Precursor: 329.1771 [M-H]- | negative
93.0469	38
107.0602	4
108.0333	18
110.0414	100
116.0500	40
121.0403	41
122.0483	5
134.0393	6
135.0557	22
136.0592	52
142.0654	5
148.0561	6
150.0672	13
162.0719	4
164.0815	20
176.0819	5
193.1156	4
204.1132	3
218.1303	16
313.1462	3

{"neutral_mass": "330.1856", "candidate_formulas": "C13H26N6O2S (+1.8 ppm), C18H23FN4O (-3.7 ppm), C14H27N4O3P (+7.0 ppm); 32 CHNOPSFCl formulas within 10 ppm", "formula": "C18H23FN4O", "fragments": "218.1303 C12H16N3O-; 164.0815 C8H10N3O-; 150.0672 C7H8N3O-; 135.0557 C7H7N2O-; 121.0403 C6H5N2O-; 116.0500 C8H6N-; 110.0414 C6H5FN-; 108.0333 C5H4N2O-", "smiles": "CC(C)c1[nH]ncc1C(=O)N1CCC(Nc2ccccc2F)CC1", "instrument": "Bruker timsTOF Pro 2", "collision_energy": "60 eV", "ccs": "190.3"}
